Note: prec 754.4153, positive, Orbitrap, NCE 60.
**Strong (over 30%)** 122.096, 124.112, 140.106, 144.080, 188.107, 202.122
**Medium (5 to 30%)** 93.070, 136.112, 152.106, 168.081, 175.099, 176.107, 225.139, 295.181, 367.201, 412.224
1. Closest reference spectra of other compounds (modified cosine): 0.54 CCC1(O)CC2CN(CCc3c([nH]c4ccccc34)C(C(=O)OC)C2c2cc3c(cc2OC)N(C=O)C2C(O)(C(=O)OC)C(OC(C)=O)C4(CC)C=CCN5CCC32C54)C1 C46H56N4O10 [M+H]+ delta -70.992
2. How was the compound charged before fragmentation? [M+H]+
3. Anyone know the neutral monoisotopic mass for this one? 753.4101
4. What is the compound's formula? C43H55N5O7
5. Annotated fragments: 295.181 C19H23N2O+; 202.122 C13H16NO+; 188.107 C12H14NO+; 152.106 C9H14NO+; 140.106 C8H14NO+; 124.112 C8H14N+; 122.096 C8H12N+; 93.070 C7H9+
6. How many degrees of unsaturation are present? 19
7. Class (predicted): Vinca alkaloids
8. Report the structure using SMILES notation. CCC1(O)CC2CN(CCc3c([nH]c4ccccc34)C(C(=O)OC)(c3cc4c(cc3OC)N(C)C3C(O)(C(N)=O)C(O)C5(CC)C=CCN6CCC43C65)C2)C1
9. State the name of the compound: Desacetylvinblastine amide
